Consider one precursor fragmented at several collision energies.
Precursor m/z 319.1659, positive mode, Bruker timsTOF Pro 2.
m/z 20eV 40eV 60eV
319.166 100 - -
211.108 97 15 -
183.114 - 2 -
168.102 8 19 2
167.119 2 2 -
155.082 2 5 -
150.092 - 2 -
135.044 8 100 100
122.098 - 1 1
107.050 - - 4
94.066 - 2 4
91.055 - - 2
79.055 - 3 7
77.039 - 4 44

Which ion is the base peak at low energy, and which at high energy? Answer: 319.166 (C17H23N2O4+) and 135.044 (C8H7O2+), respectively.
Precursor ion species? [M+H]+
Fragmentation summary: 211.108 C10H15N2O3+; 168.102 C9H14NO2+; 135.044 C8H7O2+; 77.039 C6H5+
Which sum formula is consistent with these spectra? C17H22N2O4
What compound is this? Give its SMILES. O=C(c1occ2c1CCC2)N1CCC2(CC1)CC(O)CNC2=O
